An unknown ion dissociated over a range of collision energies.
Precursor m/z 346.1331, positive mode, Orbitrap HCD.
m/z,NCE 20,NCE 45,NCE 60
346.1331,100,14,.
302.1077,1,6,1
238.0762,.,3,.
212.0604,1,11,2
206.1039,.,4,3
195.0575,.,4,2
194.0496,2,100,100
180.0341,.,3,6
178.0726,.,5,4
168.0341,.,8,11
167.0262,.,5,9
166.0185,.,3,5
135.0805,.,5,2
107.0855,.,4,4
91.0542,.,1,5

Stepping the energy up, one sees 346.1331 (C16H20N5O2S+) lose its lead to 194.0496 (C7H8N5S+).
1. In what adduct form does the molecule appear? [M+H]+
2. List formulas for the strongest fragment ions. 212.0604 C7H10N5OS+, 194.0496 C7H8N5S+, 168.0341 C5H6N5S+
3. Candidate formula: C16H19N5O2S
4. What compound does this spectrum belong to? 2-({6-amino-9-[2-(4-methylphenoxy)ethyl]-9H-purin-8-yl}sulfanyl)ethanol
5. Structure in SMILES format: Cc1ccc(OCCn2c(SCCO)nc3c(N)ncnc32)cc1
